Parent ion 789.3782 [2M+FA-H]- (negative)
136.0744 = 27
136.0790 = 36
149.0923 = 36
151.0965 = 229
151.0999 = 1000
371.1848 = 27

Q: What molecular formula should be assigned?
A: C18H24N6O3
Q: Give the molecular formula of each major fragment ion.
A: 151.0999 C7H11N4-
Q: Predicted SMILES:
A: COc1ccc(C2OCCC2NC(=O)Nc2cc(C)nnc2N(C)C)cn1
Q: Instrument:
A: Bruker timsTOF Pro 2
Q: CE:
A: 60 eV
Q: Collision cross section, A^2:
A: 283.7
